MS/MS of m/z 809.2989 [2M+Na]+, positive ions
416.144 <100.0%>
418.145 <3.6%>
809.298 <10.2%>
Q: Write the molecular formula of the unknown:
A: C19H27N3O2S2
Q: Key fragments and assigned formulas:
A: 416.144 C19H27N3NaO2S2+
Q: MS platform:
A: Bruker timsTOF Pro 2
Q: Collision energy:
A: 20 eV
Q: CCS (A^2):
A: 271.6
